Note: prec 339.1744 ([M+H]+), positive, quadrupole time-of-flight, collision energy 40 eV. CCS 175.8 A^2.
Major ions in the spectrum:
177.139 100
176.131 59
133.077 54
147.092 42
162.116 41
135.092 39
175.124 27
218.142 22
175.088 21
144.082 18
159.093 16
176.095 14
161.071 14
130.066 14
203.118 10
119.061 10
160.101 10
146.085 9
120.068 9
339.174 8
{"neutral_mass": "338.1664", "formula": "C17H26N2O3S", "rdbe": "6", "groups": "amide; aniline nitrogen; benzene ring", "smiles": "CC(C)CS(=O)(=O)CC(=O)N1CC(C)CN(C)c2ccccc21"}
